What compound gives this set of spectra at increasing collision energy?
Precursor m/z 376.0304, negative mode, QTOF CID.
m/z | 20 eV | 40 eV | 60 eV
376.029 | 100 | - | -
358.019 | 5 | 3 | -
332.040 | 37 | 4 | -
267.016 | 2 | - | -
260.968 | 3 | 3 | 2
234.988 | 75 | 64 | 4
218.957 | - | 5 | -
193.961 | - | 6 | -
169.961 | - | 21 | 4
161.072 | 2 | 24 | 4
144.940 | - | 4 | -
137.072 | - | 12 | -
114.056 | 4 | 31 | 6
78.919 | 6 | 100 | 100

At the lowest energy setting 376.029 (C16H15BrN3O3-) is the base peak; at the highest, 78.919 (Br-) is.
Adduct: [M-H]-
Formula: C16H16BrN3O3
Smiles: Cc1c(C(=O)N2CCCC2C(=O)O)cnn1-c1ccc(Br)cc1
